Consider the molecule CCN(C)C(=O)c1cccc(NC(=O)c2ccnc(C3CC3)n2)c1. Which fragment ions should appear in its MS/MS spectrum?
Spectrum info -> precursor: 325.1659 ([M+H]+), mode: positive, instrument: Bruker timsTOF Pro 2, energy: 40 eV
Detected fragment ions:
92.0501=12.5%; 119.0610=100.0%; 120.0575=11.4%; 146.0247=23.8%; 171.0565=9.8%; 200.0584=6.2%;
205.0980=13.5%; 210.1035=7.7%; 238.0986=12.5%; 248.0831=5.0%; 266.0932=42.2%; 307.1562=25.9%
